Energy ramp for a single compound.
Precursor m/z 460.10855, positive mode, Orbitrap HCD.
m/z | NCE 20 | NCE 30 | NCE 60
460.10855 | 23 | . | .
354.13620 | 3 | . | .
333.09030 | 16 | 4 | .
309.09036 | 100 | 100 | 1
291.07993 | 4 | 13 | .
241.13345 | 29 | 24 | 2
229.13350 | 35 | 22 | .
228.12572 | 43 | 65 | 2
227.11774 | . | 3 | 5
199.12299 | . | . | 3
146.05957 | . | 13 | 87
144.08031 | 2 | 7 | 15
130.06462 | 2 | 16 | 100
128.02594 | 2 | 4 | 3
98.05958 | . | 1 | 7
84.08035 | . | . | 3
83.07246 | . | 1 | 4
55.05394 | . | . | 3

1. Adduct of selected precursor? [M+H]+
2. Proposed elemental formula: C22H22ClN3O4S
3. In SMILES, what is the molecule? O=C(CS(=O)(=O)c1cn(CC(=O)N2CCCC2)c2ccccc12)Nc1cccc(Cl)c1
